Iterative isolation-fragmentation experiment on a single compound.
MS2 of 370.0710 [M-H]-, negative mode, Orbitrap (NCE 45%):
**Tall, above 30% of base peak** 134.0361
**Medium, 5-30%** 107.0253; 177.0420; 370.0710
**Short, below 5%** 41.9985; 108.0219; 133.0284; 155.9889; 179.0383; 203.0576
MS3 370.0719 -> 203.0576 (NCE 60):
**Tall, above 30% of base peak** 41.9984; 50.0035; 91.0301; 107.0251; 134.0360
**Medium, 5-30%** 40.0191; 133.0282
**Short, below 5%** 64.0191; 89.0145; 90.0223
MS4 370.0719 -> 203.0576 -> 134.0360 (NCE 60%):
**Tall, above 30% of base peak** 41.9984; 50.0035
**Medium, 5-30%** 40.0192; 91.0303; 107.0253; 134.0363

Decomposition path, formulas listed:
C17H13ClN5O3- -(C8H6ClNO)-> C9H7N4O2- -(C3H3NO)-> C6H4N3O-
- Give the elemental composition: C17H14ClN5O3
- Annotation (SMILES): O=C(NC1CCN(c2cccc(Cl)c2)C1=O)c1ccc2[nH]c(=O)[nH]c2n1
